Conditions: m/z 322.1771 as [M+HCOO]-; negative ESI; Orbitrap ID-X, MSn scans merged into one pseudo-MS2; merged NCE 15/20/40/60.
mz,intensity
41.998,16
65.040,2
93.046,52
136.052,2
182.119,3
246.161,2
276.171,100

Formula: C15H23N3O2
Neutral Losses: CH2O2 (formic acid from the adduct) to 276.171
Smiles: Cc1nnccc1C(=O)NC1(CO)CCCCCCC1
